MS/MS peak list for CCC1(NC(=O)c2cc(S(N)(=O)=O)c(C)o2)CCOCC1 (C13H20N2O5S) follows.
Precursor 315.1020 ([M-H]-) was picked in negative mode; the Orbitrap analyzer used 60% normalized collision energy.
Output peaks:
strong (>30%): 61.9701 79.9806
medium (5-30%): 63.9619
weak (<5%): 77.9650
